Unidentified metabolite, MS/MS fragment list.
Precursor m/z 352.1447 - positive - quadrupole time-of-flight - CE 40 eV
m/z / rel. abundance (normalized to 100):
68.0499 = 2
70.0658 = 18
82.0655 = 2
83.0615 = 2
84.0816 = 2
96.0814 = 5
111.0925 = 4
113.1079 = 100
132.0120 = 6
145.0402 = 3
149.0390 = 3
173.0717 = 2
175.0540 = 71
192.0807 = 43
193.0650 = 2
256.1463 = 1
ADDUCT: [M+H]+
NEUTRAL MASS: 351.1365
PRECURSOR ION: C15H22N5O3S+
FRAGMENTS: 132.0120 C4H6NO2S+, 113.1079 C6H13N2+, 111.0925 C6H11N2+, 96.0814 C6H10N+, 70.0658 C4H8N+
FORMULA: C15H21N5O3S
RDBE: 8
GROUPS: amide; tertiary amine; nitrile; sulfonamide; benzene ring; piperidine
SMILES: N#Cc1cccc(NC(=O)CCN2CCC(NS(N)(=O)=O)CC2)c1
